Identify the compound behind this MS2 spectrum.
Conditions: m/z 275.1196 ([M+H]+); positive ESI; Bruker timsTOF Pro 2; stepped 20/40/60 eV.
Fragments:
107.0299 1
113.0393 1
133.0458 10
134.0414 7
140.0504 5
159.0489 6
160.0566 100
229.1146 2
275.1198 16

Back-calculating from [M+H]+, 275.1196 - 1.0073 yields a neutral mass of 274.1123 Da.
Accurate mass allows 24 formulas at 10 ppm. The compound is C15H15FN2O2 (+2.1 ppm, 9 rings plus double bonds).
Consistent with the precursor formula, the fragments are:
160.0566 C10H7FN+, loss of C5H9NO2
159.0489 C10H6FN+, loss of C5H10NO2
Fragment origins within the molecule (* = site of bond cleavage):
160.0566 *Cc1ccc(F)c2cccnc12
159.0489 *Cc1ccc(F)c2cccnc12
The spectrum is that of 1-[(5-fluoroquinolin-8-yl)methyl]pyrrolidine-2-carboxylic acid, C15H15FN2O2, SMILES O=C(O)C1CCCN1Cc1ccc(F)c2cccnc12.
